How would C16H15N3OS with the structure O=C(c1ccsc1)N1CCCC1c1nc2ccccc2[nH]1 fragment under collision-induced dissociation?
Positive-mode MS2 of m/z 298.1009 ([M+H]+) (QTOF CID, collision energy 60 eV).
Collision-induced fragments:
big peaks (>30%): m/z 110.991; 156.069
mid-size peaks (5-30%): m/z 82.996; 92.050; 119.061; 131.061; 132.069; 155.062; 169.077; 171.092
small peaks (<5%): m/z 103.042; 129.057
